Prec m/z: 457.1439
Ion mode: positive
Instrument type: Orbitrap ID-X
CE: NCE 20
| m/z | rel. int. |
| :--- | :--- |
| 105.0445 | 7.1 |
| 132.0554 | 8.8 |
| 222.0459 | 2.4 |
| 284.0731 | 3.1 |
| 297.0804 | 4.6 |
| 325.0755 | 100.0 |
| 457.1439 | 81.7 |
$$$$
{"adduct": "[M+H]+", "neutral_mass": "456.1368", "formula": "C24H20N6O2S", "smiles": "COc1ccc(-n2c(SCc3nc(-c4ccc(C)cc4)no3)nnc2-c2ccncc2)cc1", "name": "JW74"}
